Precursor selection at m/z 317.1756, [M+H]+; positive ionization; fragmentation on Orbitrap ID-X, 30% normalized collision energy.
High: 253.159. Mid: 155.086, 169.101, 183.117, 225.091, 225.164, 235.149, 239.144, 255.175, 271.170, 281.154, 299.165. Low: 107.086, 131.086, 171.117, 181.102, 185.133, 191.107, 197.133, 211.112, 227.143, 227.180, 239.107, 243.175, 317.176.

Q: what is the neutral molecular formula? C19H24O4. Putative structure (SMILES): C=CC1(C)C=C2C(=O)OC(=O)C3=C(CCCC3(C)C)C2(O)CC1.
